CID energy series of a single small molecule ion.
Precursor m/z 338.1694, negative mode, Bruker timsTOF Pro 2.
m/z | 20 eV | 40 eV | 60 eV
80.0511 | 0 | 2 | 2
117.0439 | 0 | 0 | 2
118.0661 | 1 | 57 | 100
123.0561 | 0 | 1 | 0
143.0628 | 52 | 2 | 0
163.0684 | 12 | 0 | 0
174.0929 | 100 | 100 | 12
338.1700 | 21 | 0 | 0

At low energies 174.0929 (C11H12NO-) dominates the spectrum; 118.0661 (C8H8N-) does so at high energies.
Determine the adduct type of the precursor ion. [M-H]-. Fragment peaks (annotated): 174.0929 C11H12NO-, 163.0684 C6H9F2N2O-, 143.0628 C6H8FN2O-, 118.0661 C8H8N-. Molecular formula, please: C17H23F2N3O2. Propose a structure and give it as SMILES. CCC(=O)Nc1ccc(C(C)NC(=O)N(CC(F)F)C2CC2)cc1.
